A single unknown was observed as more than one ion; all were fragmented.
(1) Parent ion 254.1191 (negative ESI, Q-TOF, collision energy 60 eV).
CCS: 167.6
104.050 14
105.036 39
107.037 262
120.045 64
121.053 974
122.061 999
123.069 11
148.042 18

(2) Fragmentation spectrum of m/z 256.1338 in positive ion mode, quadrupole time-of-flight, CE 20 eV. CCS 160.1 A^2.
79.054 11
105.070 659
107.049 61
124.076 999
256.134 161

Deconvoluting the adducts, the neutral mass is 255.1264 from 254.1191 as [M-H]-, 255.1265 from 256.1338 as [M+H]+.
So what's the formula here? C16H17NO2. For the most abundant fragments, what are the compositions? from the [M+H]+ precursor, 124.076 C7H10NO+, 107.049 C7H7O+, 105.070 C8H9+. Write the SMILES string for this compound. Cc1ccc(CC(=O)Nc2ccc(C)cc2O)cc1.
